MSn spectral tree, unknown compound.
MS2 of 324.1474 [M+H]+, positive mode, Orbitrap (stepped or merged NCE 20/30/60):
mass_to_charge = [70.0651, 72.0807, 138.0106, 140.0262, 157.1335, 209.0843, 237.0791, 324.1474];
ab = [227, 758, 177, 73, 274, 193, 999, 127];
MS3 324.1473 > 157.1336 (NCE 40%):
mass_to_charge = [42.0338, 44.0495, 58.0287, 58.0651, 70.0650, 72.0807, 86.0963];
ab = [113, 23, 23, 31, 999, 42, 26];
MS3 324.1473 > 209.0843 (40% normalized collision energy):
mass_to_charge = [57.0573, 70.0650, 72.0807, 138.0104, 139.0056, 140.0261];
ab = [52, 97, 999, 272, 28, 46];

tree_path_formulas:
C16H23ClN3O2+ -(C8H6ClNO)-> C8H17N2O+
C16H23ClN3O2+ -(C5H9NO2)-> C11H14ClN2+
{"formula": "C16H22ClN3O2", "smiles": "CC(C)NC(=O)CN(C)C1CCN(c2ccccc2Cl)C1=O"}
